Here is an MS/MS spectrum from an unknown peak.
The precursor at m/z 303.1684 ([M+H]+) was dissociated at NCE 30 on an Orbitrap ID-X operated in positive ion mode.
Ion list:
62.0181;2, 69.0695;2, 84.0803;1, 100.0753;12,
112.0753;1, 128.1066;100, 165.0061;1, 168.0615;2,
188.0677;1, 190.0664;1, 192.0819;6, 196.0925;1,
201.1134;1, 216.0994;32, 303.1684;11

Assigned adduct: [M+H]+. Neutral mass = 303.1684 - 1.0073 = 302.1611 Da.
11 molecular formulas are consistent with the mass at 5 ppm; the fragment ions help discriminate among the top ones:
C15H21F3N2O +1.7 ppm, 93%
C13H18N8O +2.5 ppm, 92%
C11H23N6O2P -2.9 ppm, 75%
m/z 168.0615 fits C15H21F3N2O (as C9H8F2N+) and rules out C13H18N8O.
C15H21F3N2O explains the most fragment signal, so it is taken as the formula (+1.7 ppm, 5 rings plus double bonds).
Fragment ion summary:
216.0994 C11H13F3N+, loss of morpholine (C4H9NO)
128.1066 C7H14NO+, loss of C8H8F3N
100.0753 C5H10NO+, loss of C10H12F3N; methylene-morpholinium
Annotated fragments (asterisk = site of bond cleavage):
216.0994 *CCCNCc1ccccc1C(F)(F)F
128.1066 *CCCN1CCOCC1
100.0753 *CN1CCOCC1
Output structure FC(F)(F)c1ccccc1CNCCCN1CCOCC1, formula C15H21F3N2O.
